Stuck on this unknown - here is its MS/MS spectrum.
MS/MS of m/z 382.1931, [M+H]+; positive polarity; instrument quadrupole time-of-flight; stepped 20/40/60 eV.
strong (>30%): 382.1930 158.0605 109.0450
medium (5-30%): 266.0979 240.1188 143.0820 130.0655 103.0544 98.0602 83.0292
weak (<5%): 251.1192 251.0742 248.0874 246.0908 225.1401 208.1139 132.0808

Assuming [M+H]+, subtracting the adduct gives 382.1931 - 1.0073 = 381.1858 Da for the neutral.
Formula: C22H24FN3O2, +1.5 ppm, RDBE 12 (one of 63 candidates at 10 ppm).
Breaking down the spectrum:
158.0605 C10H8NO+, loss of C12H17FN2O
143.0820 C6H11N2O2+, loss of C16H14FN
130.0655 C9H8N+, loss of C13H17FN2O2
109.0450 C7H6F+, loss of C15H19N3O2; fluorobenzyl
103.0544 C8H7+, loss of C14H18FN3O2
The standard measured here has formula C22H24FN3O2 and structure Cc1ccc2cc(C(=O)NCC3CN(Cc4ccc(F)cc4)CCO3)[nH]c2c1.
